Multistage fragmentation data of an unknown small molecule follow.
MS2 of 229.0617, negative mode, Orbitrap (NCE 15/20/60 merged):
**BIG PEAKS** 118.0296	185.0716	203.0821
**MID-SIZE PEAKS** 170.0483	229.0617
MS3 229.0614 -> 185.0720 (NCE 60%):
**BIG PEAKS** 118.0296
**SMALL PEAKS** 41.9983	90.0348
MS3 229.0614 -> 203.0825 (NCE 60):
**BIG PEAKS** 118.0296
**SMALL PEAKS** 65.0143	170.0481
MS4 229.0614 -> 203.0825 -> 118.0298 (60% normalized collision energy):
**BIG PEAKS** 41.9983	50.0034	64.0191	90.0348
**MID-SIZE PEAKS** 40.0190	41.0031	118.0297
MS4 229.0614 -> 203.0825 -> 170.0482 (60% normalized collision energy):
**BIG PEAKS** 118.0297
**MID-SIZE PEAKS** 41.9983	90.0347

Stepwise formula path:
C12H9N2O3- -(CO2)-> C11H9N2O-
{"adduct": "[M-H]-", "formula": "C12H10N2O3", "smiles": "COc1ccccc1-c1ncc(C(=O)O)cn1"}
